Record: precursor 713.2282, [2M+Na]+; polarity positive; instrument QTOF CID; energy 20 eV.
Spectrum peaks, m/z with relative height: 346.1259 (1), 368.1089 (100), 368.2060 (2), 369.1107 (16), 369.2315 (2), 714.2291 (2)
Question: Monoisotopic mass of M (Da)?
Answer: 345.1188
Question: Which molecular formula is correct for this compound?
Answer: C16H18F3NO4
